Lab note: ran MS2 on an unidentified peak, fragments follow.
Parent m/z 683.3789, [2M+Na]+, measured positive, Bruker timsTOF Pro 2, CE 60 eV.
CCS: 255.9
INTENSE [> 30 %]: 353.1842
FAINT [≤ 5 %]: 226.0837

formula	C19H26N2O3
groups	methoxy; urea; benzene ring; pyrrolidine
smiles	COc1ccccc1C1(CNC(=O)N2CCC3(CCOC3)C2)CC1
